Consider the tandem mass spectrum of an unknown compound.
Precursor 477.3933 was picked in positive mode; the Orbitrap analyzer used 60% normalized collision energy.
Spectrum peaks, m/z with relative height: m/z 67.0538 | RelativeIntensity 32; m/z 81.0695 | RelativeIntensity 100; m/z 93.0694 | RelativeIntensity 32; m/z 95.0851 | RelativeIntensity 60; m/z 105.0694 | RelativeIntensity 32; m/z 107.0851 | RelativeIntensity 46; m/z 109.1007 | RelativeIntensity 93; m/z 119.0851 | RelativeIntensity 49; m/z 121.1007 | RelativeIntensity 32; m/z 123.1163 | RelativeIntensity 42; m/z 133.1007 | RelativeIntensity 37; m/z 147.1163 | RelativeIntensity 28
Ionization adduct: [M+H]+
Monoisotopic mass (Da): 476.3866
Write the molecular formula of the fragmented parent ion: C30H53O4+
Composition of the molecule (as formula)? C30H52O4
Class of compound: Prenol lipids / Terpene glycosides
Suggested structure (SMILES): CC1(C)CCCC(C)(C2CCC3(C)C2C(O)CC2C4(C)CCC(O)C(C)(C)C4C(O)CC23C)O1
Structure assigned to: Panaxatriol
